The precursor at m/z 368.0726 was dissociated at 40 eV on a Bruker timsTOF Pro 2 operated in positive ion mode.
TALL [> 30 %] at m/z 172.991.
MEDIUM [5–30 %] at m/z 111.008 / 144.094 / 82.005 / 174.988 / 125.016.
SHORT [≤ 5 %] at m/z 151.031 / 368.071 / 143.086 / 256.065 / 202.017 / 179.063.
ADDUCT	[M+H]+
FORMULA	C17H18ClNO4S
NAME	4-(4-chlorophenyl)-1-(5-methanesulfonylfuran-2-carbonyl)piperidine
SMILES	CS(=O)(=O)c1ccc(C(=O)N2CCC(c3ccc(Cl)cc3)CC2)o1
